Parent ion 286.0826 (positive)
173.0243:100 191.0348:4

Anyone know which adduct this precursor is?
[M+H]+
Assigned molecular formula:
C14H11N3O4
SMILES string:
O=C(Nc1nonc1CC)c1cc2ccccc2oc1=O
Instrument:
Bruker timsTOF Pro 2
Collision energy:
20 eV
CCS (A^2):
157.7
